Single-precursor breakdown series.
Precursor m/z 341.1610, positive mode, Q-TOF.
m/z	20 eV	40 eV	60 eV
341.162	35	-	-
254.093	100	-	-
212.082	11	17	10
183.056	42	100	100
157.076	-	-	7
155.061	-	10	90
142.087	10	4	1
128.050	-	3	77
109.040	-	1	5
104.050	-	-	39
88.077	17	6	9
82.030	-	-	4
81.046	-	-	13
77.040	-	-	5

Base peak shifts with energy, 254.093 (C14H12N3O2+) first, then 183.056 (C11H7N2O+) at the top of the ramp.
Adduct: [M+H]+
Formula: C18H20N4O3
Smiles: O=C(NCCC(=O)N1CCOCC1)c1cnc(-c2ccccc2)nc1
